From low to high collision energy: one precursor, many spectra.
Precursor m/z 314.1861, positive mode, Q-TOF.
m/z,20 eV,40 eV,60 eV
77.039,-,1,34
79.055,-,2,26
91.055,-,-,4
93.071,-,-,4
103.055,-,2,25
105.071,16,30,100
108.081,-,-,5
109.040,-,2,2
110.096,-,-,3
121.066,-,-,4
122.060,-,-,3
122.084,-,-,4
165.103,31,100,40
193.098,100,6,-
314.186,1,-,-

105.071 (C8H9+) becomes the base peak at high energy, while 193.098 (C10H13N2O2+) holds that role at low energy.
Question: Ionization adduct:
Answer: [M+H]+
Question: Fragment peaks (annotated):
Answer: 193.098 C10H13N2O2+; 165.103 C9H13N2O+; 105.071 C8H9+; 103.055 C8H7+; 79.055 C6H7+; 77.039 C6H5+
Question: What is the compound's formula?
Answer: C18H23N3O2
Question: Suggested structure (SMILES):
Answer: Cc1ccc(CNC(=O)Cn2nc(C(C)(C)C)ccc2=O)cc1
